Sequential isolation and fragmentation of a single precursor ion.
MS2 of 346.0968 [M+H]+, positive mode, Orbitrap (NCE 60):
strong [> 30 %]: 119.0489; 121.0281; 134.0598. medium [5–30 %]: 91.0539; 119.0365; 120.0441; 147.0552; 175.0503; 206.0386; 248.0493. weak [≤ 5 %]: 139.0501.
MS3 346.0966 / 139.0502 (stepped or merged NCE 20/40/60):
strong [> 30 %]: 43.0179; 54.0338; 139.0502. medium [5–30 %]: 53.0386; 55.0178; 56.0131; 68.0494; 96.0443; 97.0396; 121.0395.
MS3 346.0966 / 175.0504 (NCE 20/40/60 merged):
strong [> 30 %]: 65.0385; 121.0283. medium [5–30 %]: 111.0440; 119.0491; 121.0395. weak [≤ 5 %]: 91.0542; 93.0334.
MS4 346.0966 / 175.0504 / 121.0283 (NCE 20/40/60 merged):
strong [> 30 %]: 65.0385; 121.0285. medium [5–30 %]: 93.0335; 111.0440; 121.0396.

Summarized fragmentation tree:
C15H16N5O3S+, minus C9H9N3OS gives C6H7N2O2+
1. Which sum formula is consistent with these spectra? C15H15N5O3S
2. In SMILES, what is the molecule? Cc1cc(NC(=O)CSc2nnc(-c3ccc(O)cc3)n2C)no1
